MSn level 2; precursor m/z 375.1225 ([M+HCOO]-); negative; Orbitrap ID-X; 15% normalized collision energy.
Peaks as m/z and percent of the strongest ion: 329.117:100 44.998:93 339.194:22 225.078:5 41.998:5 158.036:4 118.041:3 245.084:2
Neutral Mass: 330.1241
Precursor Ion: C16H16FN6O4-
Fragments: 329.117 C15H14FN6O2-; 225.078 C12H9N4O-; 41.998 CNO-
Neutral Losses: CH2O2 (formic acid from the adduct) to 329.117
Diagnostic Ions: 41.998 = cyanate
Formula: C15H15FN6O2
Rdbe: 11
Groups: amide, benzene ring, pyrrolidine
Smiles: Cc1noc(C2CC(F)CN2C(=O)Cn2nnc3ccccc32)n1
